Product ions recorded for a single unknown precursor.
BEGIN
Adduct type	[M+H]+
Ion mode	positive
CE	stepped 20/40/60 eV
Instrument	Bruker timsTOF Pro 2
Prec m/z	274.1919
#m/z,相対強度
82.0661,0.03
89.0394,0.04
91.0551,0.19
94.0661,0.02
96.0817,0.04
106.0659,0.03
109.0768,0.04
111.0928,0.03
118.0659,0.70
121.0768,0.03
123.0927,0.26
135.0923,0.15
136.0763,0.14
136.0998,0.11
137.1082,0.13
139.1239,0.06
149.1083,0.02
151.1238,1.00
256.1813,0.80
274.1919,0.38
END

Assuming [M+H]+, what neutral mass results? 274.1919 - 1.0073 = 273.1846 Da.
Neutral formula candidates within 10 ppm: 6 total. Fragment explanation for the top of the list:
C16H23N3O +1.9 ppm, 100%
C13H24FN3O2 -2.3 ppm, 45%
C14H28NO2P -4.2 ppm, 2%
C15H28ClNO -4.8 ppm, 2%
C9H20FN9 +7.5 ppm, 56%
Assigning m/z 256.1813 as C16H22N3+ works for C16H23N3O; the same peak has no subformula in C9H20FN9.
Scoring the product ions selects C16H23N3O (mass error +1.9 ppm, RDBE 7).
Main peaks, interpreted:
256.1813 C16H22N3+, loss of water (H2O)
151.1238 C9H15N2+, loss of C7H9NO
123.0927 C7H11N2+, loss of C9H13NO
118.0659 C8H8N+, loss of C8H16N2O
91.0551 C7H7+, loss of C9H17N3O; benzyl/tropylium
For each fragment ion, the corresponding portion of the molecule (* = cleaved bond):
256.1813 *Cc1cccc(NCc2c(CC)nn(C)c2CC)c1
151.1238 *Cc1c(CC)nn(C)c1CC
118.0659 *CNc1cccc(C*)c1
91.0551 *Cc1cccc(*)c1
On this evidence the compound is (3-{[(3,5-diethyl-1-methyl-1H-pyrazol-4-yl)methyl]amino}phenyl)methanol (C16H23N3O), SMILES CCc1nn(C)c(CC)c1CNc1cccc(CO)c1.
